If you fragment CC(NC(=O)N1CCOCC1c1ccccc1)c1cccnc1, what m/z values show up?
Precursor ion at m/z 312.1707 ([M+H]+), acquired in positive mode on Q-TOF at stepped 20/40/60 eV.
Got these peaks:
79.042(12) C5H5N+
106.061(27)
107.071(9) C7H9N+
134.048(9) C7H6N2O+
149.071(100) C8H9N2O+
164.107(9) C10H14NO+
312.171(50) C18H22N3O2+
